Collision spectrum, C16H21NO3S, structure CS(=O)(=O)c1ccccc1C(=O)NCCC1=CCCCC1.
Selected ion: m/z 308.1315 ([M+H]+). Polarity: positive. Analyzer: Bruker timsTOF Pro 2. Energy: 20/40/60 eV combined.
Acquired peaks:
67.054 [7]
80.026 [2]
81.033 [3]
91.054 [2]
104.026 [4]
109.029 [2]
109.101 [12]
151.993 [4]
183.012 [100]
185.009 [6]
200.038 [9]
308.132 [16]
Collision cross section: 166.5
